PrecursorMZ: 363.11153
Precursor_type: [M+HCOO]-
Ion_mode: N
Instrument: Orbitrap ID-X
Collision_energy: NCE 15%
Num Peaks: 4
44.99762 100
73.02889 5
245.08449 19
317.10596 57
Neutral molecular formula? C17H19ClN2O2. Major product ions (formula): 317.10596 C17H18ClN2O2-; 245.08449 C14H14ClN2-; 73.02889 C3H5O2-. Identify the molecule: 2-(4-chloro-3,5-dimethylphenoxy)-N-(pyridin-3-ylmethyl)propanamide. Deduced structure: Cc1cc(OC(C)C(=O)NCc2cccnc2)cc(C)c1Cl.
